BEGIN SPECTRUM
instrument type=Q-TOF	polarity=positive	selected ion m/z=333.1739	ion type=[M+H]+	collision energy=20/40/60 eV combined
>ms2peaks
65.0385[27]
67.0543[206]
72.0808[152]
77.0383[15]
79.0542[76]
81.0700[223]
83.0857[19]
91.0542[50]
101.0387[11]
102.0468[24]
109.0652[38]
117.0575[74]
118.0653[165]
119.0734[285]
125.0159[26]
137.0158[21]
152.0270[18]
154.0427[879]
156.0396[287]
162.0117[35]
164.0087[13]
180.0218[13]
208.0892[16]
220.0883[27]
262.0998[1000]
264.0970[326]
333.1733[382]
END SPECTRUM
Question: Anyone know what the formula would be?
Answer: C19H25ClN2O
Question: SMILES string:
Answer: O=C(CC1C=CCC1)NCC(c1cccc(Cl)c1)N1CCCC1
